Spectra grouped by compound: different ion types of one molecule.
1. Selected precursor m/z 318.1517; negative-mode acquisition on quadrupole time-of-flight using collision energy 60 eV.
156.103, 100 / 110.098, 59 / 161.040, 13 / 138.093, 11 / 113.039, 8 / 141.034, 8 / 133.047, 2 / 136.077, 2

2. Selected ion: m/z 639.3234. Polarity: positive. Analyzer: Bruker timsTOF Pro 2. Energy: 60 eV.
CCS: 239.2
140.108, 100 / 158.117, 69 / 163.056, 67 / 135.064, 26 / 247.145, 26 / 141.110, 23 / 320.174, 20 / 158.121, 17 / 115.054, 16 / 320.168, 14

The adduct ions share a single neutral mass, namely 319.1590 from 318.1517 as [M-H]-; 319.1581 from 639.3234 as [2M+H]+.
1. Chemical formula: C18H22FNO3
2. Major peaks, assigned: from the [M-H]- precursor, 156.103 C8H14NO2-; 141.034 C10H5O-; 138.093 C8H12NO-; 113.039 C9H5-; 110.098 C7H12N-
3. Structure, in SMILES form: c1cc(C=CCC(=O)N2CCCCC2CCC(=O)O)ccc1F
